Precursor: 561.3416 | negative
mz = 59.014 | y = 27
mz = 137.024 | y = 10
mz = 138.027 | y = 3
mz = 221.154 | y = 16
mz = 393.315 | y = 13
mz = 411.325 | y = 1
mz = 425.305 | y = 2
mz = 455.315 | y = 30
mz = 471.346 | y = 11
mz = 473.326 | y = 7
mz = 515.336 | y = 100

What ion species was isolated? [M+HCOO]-. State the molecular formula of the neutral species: C31H48O6. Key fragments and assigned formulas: 515.336 C31H47O6-; 473.326 C29H45O5-; 471.346 C30H47O4-; 455.315 C29H43O4-; 393.315 C28H41O-; 221.154 C14H21O2-; 137.024 C7H5O3-; 59.014 C2H3O2-. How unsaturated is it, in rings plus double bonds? 8. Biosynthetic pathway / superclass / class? Terpenoids > Triterpenoids. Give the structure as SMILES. CC(=O)OC1CC2(C)C(CC(O)C3C4(C)CCC(O)C(C)C4CCC32C)C1=C(CCC=C(C)C)C(=O)O. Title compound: fusidic acid. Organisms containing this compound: Escherichia coli. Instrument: Orbitrap ID-X. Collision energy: 20% (normalized).
